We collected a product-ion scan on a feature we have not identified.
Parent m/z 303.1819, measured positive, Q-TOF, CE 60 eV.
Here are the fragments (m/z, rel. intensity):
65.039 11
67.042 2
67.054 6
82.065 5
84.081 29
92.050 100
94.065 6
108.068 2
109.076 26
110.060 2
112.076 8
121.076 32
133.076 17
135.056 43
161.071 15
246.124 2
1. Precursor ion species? [M+H]+
2. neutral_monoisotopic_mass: 302.1743
3. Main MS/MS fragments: 161.071 C9H9N2O+; 135.056 C7H7N2O+; 133.076 C8H9N2+; 121.076 C7H9N2+; 109.076 C6H9N2+; 92.050 C6H6N+; 84.081 C5H10N+; 65.039 C5H5+
4. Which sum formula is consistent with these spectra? C16H22N4O2
5. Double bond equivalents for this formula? 8
6. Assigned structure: Cc1ccc(NC(=O)C2CCCN(C(=O)NC3CC3)C2)nc1
